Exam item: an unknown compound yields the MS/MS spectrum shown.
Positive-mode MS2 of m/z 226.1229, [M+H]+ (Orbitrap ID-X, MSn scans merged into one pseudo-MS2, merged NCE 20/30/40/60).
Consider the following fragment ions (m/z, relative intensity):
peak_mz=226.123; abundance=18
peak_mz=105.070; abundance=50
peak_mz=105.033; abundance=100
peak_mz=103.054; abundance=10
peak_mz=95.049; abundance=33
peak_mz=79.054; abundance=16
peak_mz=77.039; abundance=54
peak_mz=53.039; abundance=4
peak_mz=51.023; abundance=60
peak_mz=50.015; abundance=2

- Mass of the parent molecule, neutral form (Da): 225.1154
- Precursor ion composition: C15H16NO+
- Which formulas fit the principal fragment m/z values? 105.070 C8H9+, 105.033 C7H5O+, 77.039 C6H5+
- Any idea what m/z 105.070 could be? C8H9+
- Single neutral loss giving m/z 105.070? C7H7NO
- Diagnostic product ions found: 105.033 = benzoyl; 77.039 = phenyl
- Elemental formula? C15H15NO
- Ring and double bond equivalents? 9
- Class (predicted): Benzene and substituted derivatives
- Which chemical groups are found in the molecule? amide, benzene ring
- Annotation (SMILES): c1ccc(C(=O)NCCc2ccccc2)cc1
- Annotated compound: N-phenethylbenzamide
